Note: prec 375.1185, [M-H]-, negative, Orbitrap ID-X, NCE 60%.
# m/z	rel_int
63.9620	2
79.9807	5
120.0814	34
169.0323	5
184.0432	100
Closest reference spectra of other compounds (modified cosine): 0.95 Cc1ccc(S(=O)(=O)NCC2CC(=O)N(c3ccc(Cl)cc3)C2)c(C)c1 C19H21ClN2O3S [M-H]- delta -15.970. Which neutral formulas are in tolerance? C10H23F2N6O3PS (-0.1 ppm), C19H21FN2O3S (+0.2 ppm), C14H24F3O6P (-1.3 ppm), C17H23F2O5P (+1.8 ppm), C22H17F5 (+2.0 ppm); 67 CHNOPSFCl formulas within 5 ppm. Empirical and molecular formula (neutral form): C19H21FN2O3S. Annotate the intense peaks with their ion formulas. 184.0432 C8H10NO2S-; 169.0323 C8H9O2S-; 120.0814 C8H10N-; 79.9807 H2NO2S-. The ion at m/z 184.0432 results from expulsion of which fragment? C11H10FNO. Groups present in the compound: lactam, sulfonamide, benzene ring, aryl fluoride. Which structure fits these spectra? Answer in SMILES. Cc1ccc(S(=O)(=O)NCC2CC(=O)N(c3ccc(F)cc3)C2)cc1C.
